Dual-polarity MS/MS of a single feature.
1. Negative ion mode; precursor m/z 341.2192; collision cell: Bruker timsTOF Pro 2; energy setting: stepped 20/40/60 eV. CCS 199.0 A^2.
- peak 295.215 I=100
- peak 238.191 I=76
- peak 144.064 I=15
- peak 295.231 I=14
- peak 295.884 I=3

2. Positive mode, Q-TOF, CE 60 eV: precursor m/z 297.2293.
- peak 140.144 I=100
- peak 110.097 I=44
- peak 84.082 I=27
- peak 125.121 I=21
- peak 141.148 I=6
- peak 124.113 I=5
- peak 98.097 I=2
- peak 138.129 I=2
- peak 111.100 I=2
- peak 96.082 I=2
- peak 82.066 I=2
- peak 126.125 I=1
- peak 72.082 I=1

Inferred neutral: 296.2210 from 341.2192 as [M+HCOO]-, 296.2220 from 297.2293 as [M+H]+
Deduce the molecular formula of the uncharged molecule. C15H28N4O2
Exercise: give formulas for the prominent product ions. from the [M+H]+ precursor, 140.144 C9H18N+, 125.121 C8H15N+, 124.113 C8H14N+, 110.097 C7H12N+, 84.082 C5H10N+
Identify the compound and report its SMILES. CNC(=O)NC1CN(C(=O)C(C(C)C)N2CCCCC2)C1
Identify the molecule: 3-methyl-1-{1-[3-methyl-2-(piperidin-1-yl)butanoyl]azetidin-3-yl}urea
